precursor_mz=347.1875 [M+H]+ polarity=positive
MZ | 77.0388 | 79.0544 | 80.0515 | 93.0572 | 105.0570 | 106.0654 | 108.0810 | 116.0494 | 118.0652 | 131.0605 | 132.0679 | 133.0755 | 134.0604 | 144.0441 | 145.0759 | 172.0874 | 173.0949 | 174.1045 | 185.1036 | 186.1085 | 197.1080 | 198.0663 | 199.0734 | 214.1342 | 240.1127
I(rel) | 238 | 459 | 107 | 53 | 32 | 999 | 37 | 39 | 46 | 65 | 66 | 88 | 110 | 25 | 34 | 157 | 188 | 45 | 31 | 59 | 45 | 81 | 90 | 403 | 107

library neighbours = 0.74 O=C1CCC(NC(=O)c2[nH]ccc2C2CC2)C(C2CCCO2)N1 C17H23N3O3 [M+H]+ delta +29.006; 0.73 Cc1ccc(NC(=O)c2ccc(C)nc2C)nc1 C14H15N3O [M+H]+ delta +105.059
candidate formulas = C21H22N4O (+2.5 ppm), C17H30O5S (-3.4 ppm), C12H29Cl2FN6 (-3.6 ppm), C20H26O5 (+6.4 ppm); 43 CHNOPSFCl formulas within 10 ppm
formula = C21H22N4O
diagnostic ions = 77.0388 = phenyl
smiles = O=C(Nc1cccc(-c2cn3c(n2)CCCC3)c1)c1cc[nH]c1C1CC1
name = 2-cyclopropyl-N-(3-{5H,6H,7H,8H-imidazo[1,2-a]pyridin-2-yl}phenyl)-1H-pyrrole-3-carboxamide
instrument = Bruker timsTOF Pro 2
collision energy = 60 eV
ccs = 195.4
